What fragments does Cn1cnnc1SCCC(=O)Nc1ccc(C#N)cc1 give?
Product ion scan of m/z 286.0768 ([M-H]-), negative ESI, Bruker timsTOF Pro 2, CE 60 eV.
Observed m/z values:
66.010(0.04)
72.987(0.03)
82.041(1.00)
98.989(0.10)
114.013(0.74)
Ion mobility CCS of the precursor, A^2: 172.2
